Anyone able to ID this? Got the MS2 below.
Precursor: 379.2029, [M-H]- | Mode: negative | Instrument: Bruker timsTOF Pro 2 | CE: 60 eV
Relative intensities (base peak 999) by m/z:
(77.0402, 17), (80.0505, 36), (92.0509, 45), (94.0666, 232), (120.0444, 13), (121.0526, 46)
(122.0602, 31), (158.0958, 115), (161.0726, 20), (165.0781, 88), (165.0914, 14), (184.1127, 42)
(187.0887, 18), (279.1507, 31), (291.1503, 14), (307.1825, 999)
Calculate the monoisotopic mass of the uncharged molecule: 380.2100. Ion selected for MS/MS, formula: C23H27N2O3-. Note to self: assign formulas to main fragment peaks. 307.1825 C20H23N2O-; 165.0781 C9H11NO2-; 158.0958 C11H12N-; 121.0526 C7H7NO-; 94.0666 C6H8N-. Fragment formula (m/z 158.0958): C11H12N-. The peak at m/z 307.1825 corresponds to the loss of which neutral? C3H4O2. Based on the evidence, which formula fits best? C23H28N2O3. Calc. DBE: 11. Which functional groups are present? ester, amide, benzene ring, piperidine, pyrrolidine. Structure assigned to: ethyl 3,5-dimethyl-4-[(1R,3R,5S)-3-phenyl-8-azabicyclo[3.2.1]octane-8-carbonyl]-1H-pyrrole-2-carboxylate. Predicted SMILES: CCOC(=O)c1[nH]c(C)c(C(=O)N2C3CCC2CC(c2ccccc2)C3)c1C.
